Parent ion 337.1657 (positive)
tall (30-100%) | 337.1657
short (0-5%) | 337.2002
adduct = [M+H]+
candidate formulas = C19H20N4O2 (-0.6 ppm), C13H25ClF4N2O (-2.2 ppm), C16H26F2O3S (+4.0 ppm); 22 CHNOPSFCl formulas within 5 ppm
formula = C19H20N4O2
instrument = Orbitrap ID-X
collision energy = 20% (normalized)
